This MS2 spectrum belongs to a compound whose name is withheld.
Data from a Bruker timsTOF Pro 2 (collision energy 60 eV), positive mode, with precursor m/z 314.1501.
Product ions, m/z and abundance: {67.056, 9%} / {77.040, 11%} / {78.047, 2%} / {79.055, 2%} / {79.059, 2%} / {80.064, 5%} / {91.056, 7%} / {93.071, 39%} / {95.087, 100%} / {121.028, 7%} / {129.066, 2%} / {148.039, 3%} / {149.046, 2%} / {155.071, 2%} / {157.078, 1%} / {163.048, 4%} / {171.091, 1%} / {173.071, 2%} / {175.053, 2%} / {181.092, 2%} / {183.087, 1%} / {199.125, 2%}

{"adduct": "[M+H]+", "formula": "C17H19N3O3", "smiles": "c1cc2c(cc1-c1noc(CNC3CCCC4CC43)n1)OCO2"}
